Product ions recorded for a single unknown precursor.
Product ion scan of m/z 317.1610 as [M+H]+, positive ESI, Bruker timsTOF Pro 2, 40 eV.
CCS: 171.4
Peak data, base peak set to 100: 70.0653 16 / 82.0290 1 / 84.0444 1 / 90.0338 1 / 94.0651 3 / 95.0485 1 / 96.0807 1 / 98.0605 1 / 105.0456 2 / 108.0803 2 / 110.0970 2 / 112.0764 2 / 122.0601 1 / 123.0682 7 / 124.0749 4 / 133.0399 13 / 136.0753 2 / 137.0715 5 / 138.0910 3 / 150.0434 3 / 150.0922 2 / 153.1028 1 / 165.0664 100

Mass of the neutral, [M+H]+ basis: 317.1610 - 1.0073 = 316.1537 Da
Formula: C16H20N4O3, +0.6 ppm, RDBE 9 (one of 37 candidates at 10 ppm).
Key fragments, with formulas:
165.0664 C8H9N2O2+, loss of C8H12N2O
150.0434 C7H6N2O2+, loss of C9H15N2O
138.0910 C8H12NO+, loss of C8H9N3O2
137.0715 C7H9N2O+, loss of C9H12N2O2
133.0399 C7H5N2O+, loss of C9H16N2O2
124.0749 C7H10NO+, loss of C9H11N3O2
70.0653 C4H8N+, loss of C12H13N3O3; pyrrolinium (proline/pyrrolidine immonium)
Substructure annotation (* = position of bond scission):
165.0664 *C(=O)NCc1ccnc(OC)c1
150.0434 *Oc1cc(CNC(*)=O)ccn1
138.0910 *CCCC(*)c1cc(C)no1
137.0715 *NCc1ccnc(OC)c1
What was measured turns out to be COc1cc(CNC(=O)N2CCCC2c2cc(C)no2)ccn1, i.e. C16H20N4O3.
